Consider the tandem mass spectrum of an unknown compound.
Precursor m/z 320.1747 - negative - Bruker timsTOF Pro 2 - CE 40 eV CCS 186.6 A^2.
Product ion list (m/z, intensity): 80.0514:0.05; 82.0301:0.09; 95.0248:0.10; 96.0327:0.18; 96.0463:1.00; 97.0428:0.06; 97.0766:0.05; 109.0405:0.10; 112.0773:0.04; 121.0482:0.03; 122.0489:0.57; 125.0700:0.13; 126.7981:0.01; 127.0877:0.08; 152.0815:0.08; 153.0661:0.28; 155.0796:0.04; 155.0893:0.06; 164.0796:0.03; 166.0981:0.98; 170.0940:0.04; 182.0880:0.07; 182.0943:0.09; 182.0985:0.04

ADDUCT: [M-H]-
NEUTRAL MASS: 321.1801
PRECURSOR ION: C15H22N5O3-
FORMULA: C15H23N5O3
RDBE: 7
SMILES: Cc1noc(C2CCN(C(=O)NC3CCC(=O)N(C)C3)CC2)n1
